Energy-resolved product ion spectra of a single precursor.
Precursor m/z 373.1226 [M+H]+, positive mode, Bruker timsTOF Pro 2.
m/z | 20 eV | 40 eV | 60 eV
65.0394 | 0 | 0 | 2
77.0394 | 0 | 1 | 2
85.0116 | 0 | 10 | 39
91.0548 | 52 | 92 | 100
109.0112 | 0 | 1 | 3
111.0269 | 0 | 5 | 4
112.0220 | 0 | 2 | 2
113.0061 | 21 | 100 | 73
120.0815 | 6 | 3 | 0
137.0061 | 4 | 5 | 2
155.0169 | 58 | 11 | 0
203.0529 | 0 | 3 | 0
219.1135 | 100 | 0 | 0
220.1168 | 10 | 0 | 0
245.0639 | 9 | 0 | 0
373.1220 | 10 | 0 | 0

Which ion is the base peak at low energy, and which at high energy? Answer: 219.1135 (C12H15N2O2+) and 91.0548 (C7H7+), respectively.
FRAGMENTS: 219.1135 C12H15N2O2+, 155.0169 C7H7O2S+, 91.0548 C7H7+, 85.0116 C4H5S+
FORMULA: C19H20N2O4S
SMILES: O=C(O)CC(NC(=O)C1CC(=O)N(Cc2ccccc2)C1)c1cccs1
